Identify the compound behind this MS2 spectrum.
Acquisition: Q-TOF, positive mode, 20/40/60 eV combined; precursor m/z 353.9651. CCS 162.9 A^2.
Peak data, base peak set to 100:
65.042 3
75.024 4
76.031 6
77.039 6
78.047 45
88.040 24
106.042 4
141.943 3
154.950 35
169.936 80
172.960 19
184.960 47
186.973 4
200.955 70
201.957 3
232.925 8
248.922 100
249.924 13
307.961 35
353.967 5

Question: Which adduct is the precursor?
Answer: [M+H]+
Question: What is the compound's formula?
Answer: C10H12BrNO6S
Question: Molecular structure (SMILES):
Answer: S(=O)(=O)(NCC(O)C(=O)O)c1ccc(OC)cc1Br
Question: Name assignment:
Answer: (2S)-3-(2-bromo-4-methoxybenzenesulfonamido)-2-hydroxypropanoic acid
